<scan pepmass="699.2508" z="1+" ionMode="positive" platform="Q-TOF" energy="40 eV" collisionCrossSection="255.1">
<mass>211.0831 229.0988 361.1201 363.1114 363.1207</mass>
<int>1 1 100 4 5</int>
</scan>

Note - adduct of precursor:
[2M+Na]+
Determine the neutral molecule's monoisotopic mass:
338.1300
Which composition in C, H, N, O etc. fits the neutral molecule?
C16H22N2O4S
Name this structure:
3-[2-(cyclopentanesulfonyl)-N-phenylacetamido]propanamide
Identify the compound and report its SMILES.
NC(=O)CCN(C(=O)CS(=O)(=O)C1CCCC1)c1ccccc1
